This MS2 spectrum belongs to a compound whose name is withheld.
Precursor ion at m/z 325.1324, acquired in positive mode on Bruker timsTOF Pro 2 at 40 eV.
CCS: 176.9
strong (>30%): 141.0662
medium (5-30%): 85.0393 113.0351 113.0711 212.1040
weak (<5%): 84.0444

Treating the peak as [M+H]+ leaves a neutral of 325.1324 - 1.0073 = 324.1251 Da.
We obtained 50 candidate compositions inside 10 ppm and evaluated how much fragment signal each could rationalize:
C14H20N4O3S -1.5 ppm, 100%
C11H18F2N4O5 +1.8 ppm, 100%
C12H14F2N8O -2.3 ppm, 100%
Coverage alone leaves C14H20N4O3S and C11H18F2N4O5 tied. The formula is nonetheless C14H20N4O3S (-1.5 ppm, RDBE 7).
Main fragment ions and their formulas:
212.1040 C9H14N3O3+, loss of C5H7NS
141.0662 C6H9N2O2+, loss of C8H12N2OS
113.0711 C5H9N2O+, loss of C9H12N2O2S
113.0351 C4H5N2O2+, loss of C10H16N2OS
85.0393 C3H5N2O+, loss of C11H16N2O2S
These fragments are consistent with 3-{3-[2-(4-methyl-1,3-thiazol-2-yl)morpholin-4-yl]propyl}imidazolidine-2,4-dione, C14H20N4O3S (Cc1csc(C2CN(CCCN3C(=O)CNC3=O)CCO2)n1).
Stereochemistry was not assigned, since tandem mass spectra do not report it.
